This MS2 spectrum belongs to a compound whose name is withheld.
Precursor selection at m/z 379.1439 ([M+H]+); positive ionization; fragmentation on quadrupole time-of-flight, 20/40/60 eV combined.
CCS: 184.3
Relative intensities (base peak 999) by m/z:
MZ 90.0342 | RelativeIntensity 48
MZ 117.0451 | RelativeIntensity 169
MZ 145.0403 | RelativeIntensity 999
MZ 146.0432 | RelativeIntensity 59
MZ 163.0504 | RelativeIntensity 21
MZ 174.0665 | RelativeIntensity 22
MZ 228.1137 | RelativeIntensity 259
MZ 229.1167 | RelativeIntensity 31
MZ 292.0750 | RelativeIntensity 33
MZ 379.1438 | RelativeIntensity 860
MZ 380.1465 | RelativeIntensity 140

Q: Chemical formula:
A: C17H22N4O4S
Q: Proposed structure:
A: O=C(c1cn2ccccc2n1)N1CCCC(S(=O)(=O)N2CCOCC2)C1
Q: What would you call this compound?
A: 4-[(1-{imidazo[1,2-a]pyridine-2-carbonyl}piperidin-3-yl)sulfonyl]morpholine
